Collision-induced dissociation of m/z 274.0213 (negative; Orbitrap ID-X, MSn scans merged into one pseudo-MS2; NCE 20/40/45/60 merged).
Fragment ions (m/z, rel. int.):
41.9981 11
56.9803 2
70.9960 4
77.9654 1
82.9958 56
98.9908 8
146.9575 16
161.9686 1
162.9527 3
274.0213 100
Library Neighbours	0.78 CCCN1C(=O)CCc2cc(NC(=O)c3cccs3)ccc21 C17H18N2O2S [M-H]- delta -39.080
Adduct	[M-H]-
Formula	C10H13NO4S2
Precursor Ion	C10H12NO4S2-
Fragments	146.9575 C4H3O2S2-, 82.9958 C4H3S-, 41.9981 CNO-
Smiles	CC1(C(=O)NS(=O)(=O)c2cccs2)CCOC1
